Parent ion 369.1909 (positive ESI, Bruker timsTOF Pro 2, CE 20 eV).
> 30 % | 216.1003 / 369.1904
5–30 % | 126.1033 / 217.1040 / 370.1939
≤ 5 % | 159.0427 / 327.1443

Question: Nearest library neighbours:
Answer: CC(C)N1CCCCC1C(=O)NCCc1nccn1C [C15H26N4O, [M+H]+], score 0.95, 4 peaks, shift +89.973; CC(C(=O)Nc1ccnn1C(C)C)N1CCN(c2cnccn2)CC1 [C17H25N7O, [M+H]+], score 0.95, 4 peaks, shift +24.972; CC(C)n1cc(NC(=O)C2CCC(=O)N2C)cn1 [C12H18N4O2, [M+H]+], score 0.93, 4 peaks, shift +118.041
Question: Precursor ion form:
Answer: [M+H]+
Question: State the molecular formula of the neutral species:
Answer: C18H23F3N4O
Question: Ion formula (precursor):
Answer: C18H24F3N4O+
Question: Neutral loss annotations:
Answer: C3H6 (propene) to 327.1443
Question: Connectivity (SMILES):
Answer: CC(C(=O)Nc1ccnn1C(C)C)N(C)Cc1ccc(C(F)(F)F)cc1
